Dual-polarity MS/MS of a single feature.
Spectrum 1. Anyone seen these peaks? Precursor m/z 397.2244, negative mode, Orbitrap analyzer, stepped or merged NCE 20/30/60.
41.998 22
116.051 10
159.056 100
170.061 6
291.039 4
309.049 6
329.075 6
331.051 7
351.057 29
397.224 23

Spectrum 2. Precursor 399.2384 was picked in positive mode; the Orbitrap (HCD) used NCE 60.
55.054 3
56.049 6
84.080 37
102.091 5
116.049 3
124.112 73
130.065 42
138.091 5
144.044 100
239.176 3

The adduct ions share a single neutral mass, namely 398.2317 from 397.2244 as [M-H]-, 398.2311 from 399.2384 as [M+H]+.
FORMULA	C22H30N4O3
FRAGMENTS	from the [M+H]+ precursor, 144.044 C9H6NO+; 124.112 C8H14N+; 102.091 C5H12NO+; 84.080 C5H10N+; 56.049 C3H6N+
SMILES	C1N(C2CCN(C(=O)CCNC(=O)c3cc4ccccc4[nH]3)CC2)CCC1(C)O
